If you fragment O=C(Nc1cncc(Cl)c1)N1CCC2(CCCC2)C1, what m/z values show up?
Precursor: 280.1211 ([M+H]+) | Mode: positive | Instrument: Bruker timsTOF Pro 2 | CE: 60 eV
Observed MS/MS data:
[155.0012, 100%] [C6H4ClN2O+] | [119.0248, 60%] [C6H3N2O+] | [91.0301, 24%] | [99.9957, 15%] | [111.9955, 10%] [C5H3ClN+] | [76.0193, 7%] [C5H2N+] | [81.0708, 2%] [C6H9+]
Collision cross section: 172.7
